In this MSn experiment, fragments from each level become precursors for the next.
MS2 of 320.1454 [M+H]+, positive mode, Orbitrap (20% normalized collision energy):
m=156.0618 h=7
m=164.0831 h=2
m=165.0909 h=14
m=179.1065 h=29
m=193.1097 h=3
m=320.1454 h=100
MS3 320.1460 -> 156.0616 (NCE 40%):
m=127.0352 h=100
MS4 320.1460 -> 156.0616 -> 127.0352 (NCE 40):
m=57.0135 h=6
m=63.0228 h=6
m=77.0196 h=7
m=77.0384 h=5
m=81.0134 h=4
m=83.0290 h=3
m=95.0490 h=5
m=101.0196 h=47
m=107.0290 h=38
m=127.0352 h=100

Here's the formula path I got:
C18H20F2NO2+ -(C10H12O2)-> C8H8F2N+ -(CH3N)-> C7H5F2+
{"formula": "C18H19F2NO2", "smiles": "COc1cc2c(cc1OC)CN(Cc1cc(F)cc(F)c1)CC2"}
